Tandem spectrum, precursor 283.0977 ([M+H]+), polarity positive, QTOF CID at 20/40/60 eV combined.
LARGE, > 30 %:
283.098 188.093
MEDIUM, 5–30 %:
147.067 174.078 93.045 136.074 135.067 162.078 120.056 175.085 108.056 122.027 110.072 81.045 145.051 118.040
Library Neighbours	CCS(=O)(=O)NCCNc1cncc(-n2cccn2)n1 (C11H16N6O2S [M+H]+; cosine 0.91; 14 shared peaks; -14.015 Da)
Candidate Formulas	C10H11F5N4 (+0.1 ppm), C10H14N6O2S (+1.9 ppm), C5H14F4N6OS (+6.5 ppm); 36 CHNOPSFCl formulas within 10 ppm
Formula	C10H14N6O2S
Fragments	188.093 C9H10N5+, 174.078 C8H8N5+, 147.067 C7H7N4+
Rdbe	7
Smiles	CS(=O)(=O)NCCNc1cncc(-n2cccn2)n1
